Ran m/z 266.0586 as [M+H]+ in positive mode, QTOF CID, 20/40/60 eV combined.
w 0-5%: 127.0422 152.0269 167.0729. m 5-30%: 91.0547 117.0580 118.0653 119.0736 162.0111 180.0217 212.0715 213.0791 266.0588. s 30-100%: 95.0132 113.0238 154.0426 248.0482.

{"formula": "C13H12ClNO3", "groups": "carboxylic acid, amide, benzene ring, aryl chloride", "smiles": "O=C(O)C1(C(=O)N2CCc3c(Cl)cccc32)CC1"}
